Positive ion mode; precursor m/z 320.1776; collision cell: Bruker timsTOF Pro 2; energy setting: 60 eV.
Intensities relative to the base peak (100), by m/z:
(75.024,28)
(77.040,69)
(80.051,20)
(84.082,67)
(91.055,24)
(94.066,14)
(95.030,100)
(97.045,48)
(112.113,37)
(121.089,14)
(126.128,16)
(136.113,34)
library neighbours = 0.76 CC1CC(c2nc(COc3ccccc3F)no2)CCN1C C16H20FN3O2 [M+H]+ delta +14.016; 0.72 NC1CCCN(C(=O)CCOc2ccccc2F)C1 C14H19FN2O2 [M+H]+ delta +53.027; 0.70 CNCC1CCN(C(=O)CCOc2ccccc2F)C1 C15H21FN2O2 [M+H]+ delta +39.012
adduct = [M+H]+
neutral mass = 319.1696
formula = C17H22FN3O2
diagnostic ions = 84.082 = tetrahydropyridinium (piperidine type)
rdbe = 8
smiles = CC(Cc1nc(COc2ccccc2F)no1)C1CCNCC1
